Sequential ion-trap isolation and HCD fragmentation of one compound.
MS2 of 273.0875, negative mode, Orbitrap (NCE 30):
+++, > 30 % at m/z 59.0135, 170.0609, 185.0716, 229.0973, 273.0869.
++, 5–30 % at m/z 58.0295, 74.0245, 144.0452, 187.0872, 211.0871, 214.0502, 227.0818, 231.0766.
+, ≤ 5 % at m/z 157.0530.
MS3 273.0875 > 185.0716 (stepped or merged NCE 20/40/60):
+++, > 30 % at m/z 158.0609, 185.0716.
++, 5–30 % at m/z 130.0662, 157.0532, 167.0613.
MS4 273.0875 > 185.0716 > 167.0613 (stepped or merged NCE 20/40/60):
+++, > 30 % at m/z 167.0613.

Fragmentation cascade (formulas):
C14H13N2O4- -(C3H4O3)-> C11H9N2O- -(H2O)-> C11H7N2-
1. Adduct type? [M-H]-
2. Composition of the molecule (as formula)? C14H14N2O4
3. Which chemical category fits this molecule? Carboxylic acids and derivatives / Amino acids, peptides, and analogues
4. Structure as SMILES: CC(=O)NC(Cc1c[nH]c2ccccc(=O)c12)C(=O)O
